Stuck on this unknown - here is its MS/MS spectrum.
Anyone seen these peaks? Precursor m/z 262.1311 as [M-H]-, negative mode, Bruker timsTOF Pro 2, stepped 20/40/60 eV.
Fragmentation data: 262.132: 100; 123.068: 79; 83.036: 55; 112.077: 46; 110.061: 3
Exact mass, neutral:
263.1382
Ion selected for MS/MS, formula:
C12H16N5O2-
Write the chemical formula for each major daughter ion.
123.068 C5H7N4-, 112.077 C6H10NO-, 83.036 C2H3N4-
Deduce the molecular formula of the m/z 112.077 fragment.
C6H10NO-
Which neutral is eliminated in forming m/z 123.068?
C7H9NO2
So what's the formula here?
C12H17N5O2
2D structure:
CC1(C(=O)Nc2nncn2C2CC2)CCCNC1=O
